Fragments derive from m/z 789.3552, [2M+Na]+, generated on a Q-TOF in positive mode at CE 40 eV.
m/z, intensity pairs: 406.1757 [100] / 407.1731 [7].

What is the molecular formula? C21H25N3O4.
